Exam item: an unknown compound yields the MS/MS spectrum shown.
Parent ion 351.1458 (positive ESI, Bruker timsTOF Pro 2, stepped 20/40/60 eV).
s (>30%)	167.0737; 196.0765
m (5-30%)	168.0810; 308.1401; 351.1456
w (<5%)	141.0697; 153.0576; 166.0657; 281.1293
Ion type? [M+H]+. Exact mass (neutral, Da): 350.1379. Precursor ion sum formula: C19H19N4O3+. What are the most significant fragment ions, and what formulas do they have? 196.0765 C13H10NO+; 168.0810 C12H10N+; 167.0737 C12H9N+. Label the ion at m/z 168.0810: C12H10N+. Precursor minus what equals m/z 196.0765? C6H9N3O2. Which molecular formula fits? C19H18N4O3. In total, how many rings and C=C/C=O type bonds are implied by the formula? 13. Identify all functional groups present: amide, benzene ring, pyridine, morpholine. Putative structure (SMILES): Cc1c(C(=O)N2CCOC(c3ncon3)C2)cccc1-c1ccccn1. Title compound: 4-[2-methyl-3-(pyridin-2-yl)benzoyl]-2-(1,2,4-oxadiazol-3-yl)morpholine.
